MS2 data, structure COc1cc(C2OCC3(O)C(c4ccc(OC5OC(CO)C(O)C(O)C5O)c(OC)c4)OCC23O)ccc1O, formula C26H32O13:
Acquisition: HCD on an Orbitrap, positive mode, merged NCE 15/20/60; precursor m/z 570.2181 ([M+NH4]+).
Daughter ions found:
(85.0282 0.05), (91.0541 0.04), (107.0490 0.05), (119.0491 0.11), (125.0597 0.03), (135.0441 0.05), (137.0597 0.03), (147.0441 0.69), (167.0704 0.09), (177.0551 0.02), (179.0705 1.00), (180.0868 0.05), (195.0655 0.09), (249.0762 0.02), (355.1186 0.08), (373.1291 0.08)
